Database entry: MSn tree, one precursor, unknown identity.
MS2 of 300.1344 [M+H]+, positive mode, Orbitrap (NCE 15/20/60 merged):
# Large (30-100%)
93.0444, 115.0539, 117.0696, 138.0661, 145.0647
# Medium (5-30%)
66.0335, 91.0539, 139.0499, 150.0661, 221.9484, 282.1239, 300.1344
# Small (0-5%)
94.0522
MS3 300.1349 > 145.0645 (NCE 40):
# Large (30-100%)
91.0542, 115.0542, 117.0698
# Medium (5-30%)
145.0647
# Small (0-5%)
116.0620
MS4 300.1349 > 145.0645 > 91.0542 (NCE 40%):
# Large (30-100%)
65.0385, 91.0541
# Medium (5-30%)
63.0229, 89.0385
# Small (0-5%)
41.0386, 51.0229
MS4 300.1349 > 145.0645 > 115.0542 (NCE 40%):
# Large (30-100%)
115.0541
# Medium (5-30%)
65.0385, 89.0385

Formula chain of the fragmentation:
C16H18N3O3+ -(C6H9N3O2)-> C10H9O+ -(C3H2O)-> C7H7+
C16H18N3O3+ -(C6H9N3O2)-> C10H9O+ -(CH2O)-> C9H7+
Molecular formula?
C16H17N3O3
Write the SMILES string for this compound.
Cc1cc(C(=O)NCC(Cc2ccccc2)C(=O)O)ncn1
